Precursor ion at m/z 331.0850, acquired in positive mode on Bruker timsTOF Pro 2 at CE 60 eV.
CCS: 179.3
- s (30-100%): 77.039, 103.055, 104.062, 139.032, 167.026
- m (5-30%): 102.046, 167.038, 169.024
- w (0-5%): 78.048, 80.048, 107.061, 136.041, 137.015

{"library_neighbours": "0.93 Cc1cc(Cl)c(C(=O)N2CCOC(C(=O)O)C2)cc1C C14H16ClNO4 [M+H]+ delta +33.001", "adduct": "[M+H]+", "neutral_mass": "330.0771", "candidate_formulas": "C16H7FN8 (-0.1 ppm), C17H15ClN2O3 (+1.8 ppm), C12H15ClF4N2O2 (+5.8 ppm), C13H21Cl2FO4 (-7.2 ppm); 85 CHNOPSFCl formulas within 10 ppm", "formula": "C17H15ClN2O3", "precursor_ion": "C17H16ClN2O3+", "fragments": "167.026 C9H8ClO+, 139.032 C8H8Cl+, 104.062 C8H8+, 103.055 C8H7+, 77.039 C6H5+", "smiles": "c1(NC(=O)c2cc(C)c(C)cc2Cl)ccc2c(c1)OCC(=O)N2"}
